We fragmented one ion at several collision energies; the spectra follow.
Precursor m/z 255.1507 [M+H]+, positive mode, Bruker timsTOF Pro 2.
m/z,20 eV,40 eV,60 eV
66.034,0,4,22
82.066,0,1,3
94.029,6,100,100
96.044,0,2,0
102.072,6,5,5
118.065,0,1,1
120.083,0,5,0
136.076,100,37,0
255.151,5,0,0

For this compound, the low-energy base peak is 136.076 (C8H10NO+) and the high-energy base peak is 94.029 (C5H4NO+).
Fragments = 136.076 C8H10NO+; 94.029 C5H4NO+; 66.034 C4H4N+
Formula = C13H19FN2O2
Smiles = CC(C)n1cccc1C(=O)N1CC(F)CC1CO
